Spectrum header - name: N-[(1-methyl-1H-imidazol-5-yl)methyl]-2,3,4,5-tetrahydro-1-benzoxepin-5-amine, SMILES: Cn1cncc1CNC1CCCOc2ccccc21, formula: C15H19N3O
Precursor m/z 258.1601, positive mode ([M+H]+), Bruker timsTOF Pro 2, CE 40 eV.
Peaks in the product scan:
STRONG (30-100%) | 83.061 [C4H7N2+] / 91.055 [C7H7+] / 147.081 [C10H11O+]
MEDIUM (5-30%) | 107.050 [C7H7O+] / 112.088 [C5H10N3+] / 119.086 [C9H11+] / 132.058
WEAK (0-5%) | 95.060 [C5H7N2+] / 117.071 [C9H9+] / 129.071 [C10H9+] / 258.162 [C15H20N3O+]
